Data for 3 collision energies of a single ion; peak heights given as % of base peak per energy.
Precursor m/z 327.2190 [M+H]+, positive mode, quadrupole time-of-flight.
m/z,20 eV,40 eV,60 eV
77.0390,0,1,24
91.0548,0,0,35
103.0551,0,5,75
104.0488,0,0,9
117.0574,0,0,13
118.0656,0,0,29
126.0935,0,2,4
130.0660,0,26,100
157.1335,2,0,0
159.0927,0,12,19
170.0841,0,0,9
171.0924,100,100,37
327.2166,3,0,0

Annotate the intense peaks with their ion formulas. 171.0924 C11H11N2+; 159.0927 C10H11N2+; 91.0548 C7H7+; 77.0390 C6H5+. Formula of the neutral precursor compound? C19H26N4O. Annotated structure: Cc1ncc(CNCC2CN3CCCC3CO2)n1-c1ccccc1.
